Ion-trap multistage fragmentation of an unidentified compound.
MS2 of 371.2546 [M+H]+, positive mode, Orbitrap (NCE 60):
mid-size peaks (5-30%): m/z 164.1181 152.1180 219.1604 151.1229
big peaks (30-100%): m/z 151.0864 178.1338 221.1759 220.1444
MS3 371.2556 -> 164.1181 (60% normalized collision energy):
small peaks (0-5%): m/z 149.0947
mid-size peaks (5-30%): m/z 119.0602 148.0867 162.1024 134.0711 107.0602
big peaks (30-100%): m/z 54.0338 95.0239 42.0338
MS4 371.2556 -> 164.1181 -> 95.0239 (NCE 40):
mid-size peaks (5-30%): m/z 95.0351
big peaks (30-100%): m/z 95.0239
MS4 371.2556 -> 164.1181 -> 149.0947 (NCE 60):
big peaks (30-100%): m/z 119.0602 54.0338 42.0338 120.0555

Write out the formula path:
C20H31N6O+ -(C11H17N3O)-> C9H14N3+ -(CH3)-> C8H11N3+
1. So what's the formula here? C20H30N6O
2. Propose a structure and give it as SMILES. Cc1cc(N2CCN(C(=O)c3cn[nH]c3C(C)(C)C)CC2)nc(C(C)C)n1
